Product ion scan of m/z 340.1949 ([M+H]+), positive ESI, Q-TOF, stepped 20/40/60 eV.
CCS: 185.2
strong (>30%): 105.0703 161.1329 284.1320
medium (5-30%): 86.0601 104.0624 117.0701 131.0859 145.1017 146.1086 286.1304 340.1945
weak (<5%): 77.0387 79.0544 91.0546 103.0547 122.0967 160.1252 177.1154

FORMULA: C18H29NO3S
SMILES: CCCS(=O)(=O)C(C)C(=O)NCCc1ccc(C(C)(C)C)cc1
